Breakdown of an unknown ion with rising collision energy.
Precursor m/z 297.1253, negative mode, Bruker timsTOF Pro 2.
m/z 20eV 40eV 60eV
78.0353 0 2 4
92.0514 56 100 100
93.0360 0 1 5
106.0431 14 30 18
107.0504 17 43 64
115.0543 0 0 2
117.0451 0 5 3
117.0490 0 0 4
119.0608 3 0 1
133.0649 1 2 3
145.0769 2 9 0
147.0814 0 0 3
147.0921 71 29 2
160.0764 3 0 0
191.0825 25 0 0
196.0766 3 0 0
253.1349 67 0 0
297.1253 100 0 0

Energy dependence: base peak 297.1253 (C17H17N2O3-) at low CE -> 92.0514 (C6H6N-) at high CE.
Question: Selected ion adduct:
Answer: [M-H]-
Question: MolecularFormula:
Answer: C17H18N2O3
Question: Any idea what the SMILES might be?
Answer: CC1CN(Cc2ncccc2C(=O)O)Cc2ccccc2O1
Question: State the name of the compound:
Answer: 2-[(2-methyl-2,3,4,5-tetrahydro-1,4-benzoxazepin-4-yl)methyl]pyridine-3-carboxylic acid
